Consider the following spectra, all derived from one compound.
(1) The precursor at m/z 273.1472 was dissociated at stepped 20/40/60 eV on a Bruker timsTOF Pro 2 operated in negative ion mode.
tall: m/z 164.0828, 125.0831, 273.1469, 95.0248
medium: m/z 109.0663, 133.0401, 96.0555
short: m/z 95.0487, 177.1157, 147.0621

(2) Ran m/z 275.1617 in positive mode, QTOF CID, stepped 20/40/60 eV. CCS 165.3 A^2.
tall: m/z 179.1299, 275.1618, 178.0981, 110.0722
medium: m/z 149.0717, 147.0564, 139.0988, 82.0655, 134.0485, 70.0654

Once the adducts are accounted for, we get 274.1545 from 273.1472 as [M-H]-; 274.1544 from 275.1617 as [M+H]+.
Write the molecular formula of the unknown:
C13H18N6O
What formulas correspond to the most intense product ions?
from the [M-H]- precursor, 164.0828 C8H10N3O-, 133.0401 C7H5N2O-, 125.0831 C5H9N4-, 96.0555 C4H6N3-, 95.0248 C4H3N2O-
SMILES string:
C(c1n[nH]c(CC)n1)N1CCCC1c1ccc(O)nn1
